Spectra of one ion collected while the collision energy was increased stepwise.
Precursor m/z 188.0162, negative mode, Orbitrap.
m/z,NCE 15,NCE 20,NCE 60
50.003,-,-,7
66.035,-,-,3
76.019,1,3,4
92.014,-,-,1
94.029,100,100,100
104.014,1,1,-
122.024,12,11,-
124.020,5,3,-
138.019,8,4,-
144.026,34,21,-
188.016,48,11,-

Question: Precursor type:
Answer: [M-H]-
Question: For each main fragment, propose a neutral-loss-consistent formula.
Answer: 144.026 C6H4F2NO-; 122.024 C6H4NO2-; 94.029 C5H4NO-
Question: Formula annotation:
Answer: C7H5F2NO3
Question: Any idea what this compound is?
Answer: 6-(Difluoromethoxy)picolinic acid
Question: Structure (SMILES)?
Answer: O=C(O)c1cccc(OC(F)F)n1
